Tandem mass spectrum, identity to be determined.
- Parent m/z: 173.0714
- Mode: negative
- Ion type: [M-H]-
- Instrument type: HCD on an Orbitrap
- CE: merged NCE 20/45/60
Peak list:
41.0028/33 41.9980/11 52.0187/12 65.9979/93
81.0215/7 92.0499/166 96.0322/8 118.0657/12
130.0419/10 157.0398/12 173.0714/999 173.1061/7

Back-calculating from [M-H]-, 173.0714 + 1.0073 yields a neutral mass of 174.0787 Da.
5 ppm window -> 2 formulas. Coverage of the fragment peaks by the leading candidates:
C10H10N2O -3.7 ppm, 97%
C5H10F4N2 +3.8 ppm, 3%
Anyone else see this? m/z 92.0499 fits C6H6N- from C10H10N2O but nothing from C5H10F4N2.
Top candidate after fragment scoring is C10H10N2O at -3.7 ppm with RDBE 7.
Fragment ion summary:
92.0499 C6H6N-, loss of C4H3NO
65.9979 C3NO-, loss of C7H9N
41.0028 C2HO-, loss of C8H8N2
Product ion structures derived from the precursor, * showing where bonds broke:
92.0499 *N(*)c1ccccc1
What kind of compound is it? Azolines / Pyrazolines
Structure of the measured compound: edaravone, C10H10N2O, CC1=NN(c2ccccc2)C(=O)C1.
